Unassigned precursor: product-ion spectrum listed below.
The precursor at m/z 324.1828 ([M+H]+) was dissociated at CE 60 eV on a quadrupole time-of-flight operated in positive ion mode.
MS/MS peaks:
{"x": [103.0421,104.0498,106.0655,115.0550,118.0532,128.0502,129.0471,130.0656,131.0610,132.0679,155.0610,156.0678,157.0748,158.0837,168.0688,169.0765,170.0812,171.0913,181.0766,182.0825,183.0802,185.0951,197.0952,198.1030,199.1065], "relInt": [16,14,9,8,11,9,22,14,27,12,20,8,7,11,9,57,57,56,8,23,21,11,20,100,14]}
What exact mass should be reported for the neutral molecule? 323.1746
Formula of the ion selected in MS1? C18H22N5O+
m/z 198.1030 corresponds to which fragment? C12H12N3+
Neutral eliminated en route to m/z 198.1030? C6H10N2O
Which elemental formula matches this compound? C18H21N5O
Structure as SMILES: CCN(CCC#N)C(=O)CNc1ccc(-c2nccc(C)n2)cc1
